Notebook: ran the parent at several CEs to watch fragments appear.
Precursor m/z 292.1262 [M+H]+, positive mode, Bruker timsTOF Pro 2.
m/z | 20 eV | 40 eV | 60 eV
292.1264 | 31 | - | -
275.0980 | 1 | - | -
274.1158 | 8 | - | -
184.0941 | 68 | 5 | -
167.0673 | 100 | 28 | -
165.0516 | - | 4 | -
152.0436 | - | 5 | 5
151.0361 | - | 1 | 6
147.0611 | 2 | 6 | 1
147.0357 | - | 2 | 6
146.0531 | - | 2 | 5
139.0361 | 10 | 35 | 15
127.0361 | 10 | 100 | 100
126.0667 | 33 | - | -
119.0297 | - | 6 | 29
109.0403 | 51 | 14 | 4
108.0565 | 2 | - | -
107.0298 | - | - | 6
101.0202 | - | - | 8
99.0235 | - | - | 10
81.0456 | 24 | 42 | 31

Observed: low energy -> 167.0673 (C10H9F2+) base peak; high energy -> 127.0361 (C7H5F2+) base peak.
formula: C15H15F2N3O
smiles: O=C(Cc1ccn[nH]1)NCC1(c2ccc(F)cc2F)CC1
name: N-{[1-(2,4-difluorophenyl)cyclopropyl]methyl}-2-(1H-pyrazol-5-yl)acetamide
